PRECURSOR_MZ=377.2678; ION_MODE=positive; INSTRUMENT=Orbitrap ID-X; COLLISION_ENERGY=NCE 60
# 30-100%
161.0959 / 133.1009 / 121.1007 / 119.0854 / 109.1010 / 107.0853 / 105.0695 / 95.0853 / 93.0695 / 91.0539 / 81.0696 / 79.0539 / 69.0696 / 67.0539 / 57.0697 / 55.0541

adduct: [M+H-2H2O]+
formula: C23H40O6
precursor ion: C23H37O4+
class: Prenol lipids / Diterpenoids
smiles: CC(=CC(C)CC(CO)CC(C)CC(C)C(C)O)C=C(CC(C)C(=O)O)C(=O)O
